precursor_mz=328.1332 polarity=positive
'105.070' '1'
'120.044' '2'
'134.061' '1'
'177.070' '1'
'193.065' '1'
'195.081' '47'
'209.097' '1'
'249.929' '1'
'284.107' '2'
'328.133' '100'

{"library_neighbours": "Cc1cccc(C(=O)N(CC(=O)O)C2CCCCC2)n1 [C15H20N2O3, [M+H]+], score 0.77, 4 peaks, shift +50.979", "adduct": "[M+H-H2O]+", "formula": "C22H19NO3", "smiles": "c1(C(=O)c2ccccc2C(=O)Nc2ccccc2OCC)ccccc1", "instrument": "Orbitrap ID-X", "collision_energy": "20% (normalized)"}
